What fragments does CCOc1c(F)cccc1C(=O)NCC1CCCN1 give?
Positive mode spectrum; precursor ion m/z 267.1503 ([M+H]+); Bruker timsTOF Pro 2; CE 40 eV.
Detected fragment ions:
Peak m/z,I,ion
83.0304,7,C5H4F+
84.0820,7,C5H10N+
91.0555,5,
109.0457,4,C7H6F+
111.0250,7,C6H4FO+
111.0611,3,C7H8F+
139.0197,100,C7H4FO2+
139.0563,21,C8H8FO+
149.0403,8,C9H6FO+
167.0509,7,C9H8FO2+
CCS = 161.5
